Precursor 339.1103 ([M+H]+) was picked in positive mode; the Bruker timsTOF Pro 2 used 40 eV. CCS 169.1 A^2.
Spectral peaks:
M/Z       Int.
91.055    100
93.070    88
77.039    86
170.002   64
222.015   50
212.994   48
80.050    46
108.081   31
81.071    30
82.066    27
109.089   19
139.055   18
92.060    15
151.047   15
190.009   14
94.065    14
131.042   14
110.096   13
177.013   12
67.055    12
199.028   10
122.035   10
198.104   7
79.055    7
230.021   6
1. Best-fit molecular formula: C12H17F3N4O2S
2. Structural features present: primary amine; sulfonamide; pyrazole; trifluoromethyl
3. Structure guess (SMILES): Cn1ncc(C(F)(F)F)c1S(=O)(=O)NC1CC(N)C12CCC2
